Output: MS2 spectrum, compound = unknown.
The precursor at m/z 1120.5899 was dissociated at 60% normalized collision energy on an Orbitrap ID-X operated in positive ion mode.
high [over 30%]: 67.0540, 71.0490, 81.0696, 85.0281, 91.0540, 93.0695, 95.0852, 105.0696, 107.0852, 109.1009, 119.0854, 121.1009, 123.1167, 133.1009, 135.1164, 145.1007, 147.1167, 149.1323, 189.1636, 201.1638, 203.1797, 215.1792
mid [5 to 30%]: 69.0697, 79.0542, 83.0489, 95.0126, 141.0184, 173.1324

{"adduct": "[M+NH4]+", "formula": "C54H86O23", "groups": "carboxylic acid; ester; alcohol; glycoside", "smiles": "CC1OC(OC2C(C(=O)O)OC(OC3CCC4(C)C(CCC5(C)C4CC=C4C6CC(C)(C)CCC6(C(=O)OC6OC(CO)C(O)C(O)C6O)CCC45C)C3(C)C)C(OC3OC(CO)C(O)C(O)C3O)C2O)C(O)C(O)C1O"}
